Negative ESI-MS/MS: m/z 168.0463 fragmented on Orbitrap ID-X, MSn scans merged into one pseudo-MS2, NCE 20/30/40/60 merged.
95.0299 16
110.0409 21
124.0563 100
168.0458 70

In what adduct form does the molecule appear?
[M-H]-
Neutral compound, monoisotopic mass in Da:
169.0539
Possible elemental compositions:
C8H8FNO2 (-2.0 ppm), C3H9ClFN5 (+3.1 ppm), C11H7NO (+4.8 ppm)
Provide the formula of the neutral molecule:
C8H8FNO2
Product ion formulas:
124.0563 C7H7FN-; 110.0409 C6H5FN-; 95.0299 C6H4F-
Which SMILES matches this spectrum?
CNc1ccc(F)cc1C(=O)O
